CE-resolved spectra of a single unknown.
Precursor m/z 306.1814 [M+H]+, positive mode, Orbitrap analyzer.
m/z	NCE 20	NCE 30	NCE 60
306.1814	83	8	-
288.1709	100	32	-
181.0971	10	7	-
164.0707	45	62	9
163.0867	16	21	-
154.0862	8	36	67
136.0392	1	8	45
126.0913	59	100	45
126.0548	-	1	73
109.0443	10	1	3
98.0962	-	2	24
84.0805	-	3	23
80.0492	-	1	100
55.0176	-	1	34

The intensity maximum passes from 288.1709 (C16H22N3O2+) at low energy to 80.0492 (C5H6N+) at high energy.
1. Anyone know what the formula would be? C16H23N3O3
2. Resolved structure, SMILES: CCOc1cccc(CC(=O)NC2CCC(=O)NC2(C)C)n1
